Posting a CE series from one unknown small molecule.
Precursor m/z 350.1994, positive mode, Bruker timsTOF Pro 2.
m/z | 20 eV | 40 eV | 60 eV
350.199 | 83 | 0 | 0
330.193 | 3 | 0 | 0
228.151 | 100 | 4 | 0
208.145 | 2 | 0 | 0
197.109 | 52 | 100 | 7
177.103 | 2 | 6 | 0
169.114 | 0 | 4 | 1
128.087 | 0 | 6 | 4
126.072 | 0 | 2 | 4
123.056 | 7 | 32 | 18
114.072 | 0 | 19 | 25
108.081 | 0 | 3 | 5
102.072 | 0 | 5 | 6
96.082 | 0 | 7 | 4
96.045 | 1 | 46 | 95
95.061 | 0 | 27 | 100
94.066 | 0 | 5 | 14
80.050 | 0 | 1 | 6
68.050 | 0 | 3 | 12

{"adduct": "[M+H]+", "fragments": "228.151 C11H19FN3O+, 197.109 C10H14FN2O+, 123.056 C6H7N2O+, 114.072 C6H9FN+, 68.050 C4H6N+", "formula": "C17H24FN5O2", "smiles": "Cc1cc(CN2CC(F)CC2CN(C)C(=O)Cc2cc(C)[nH]n2)on1"}
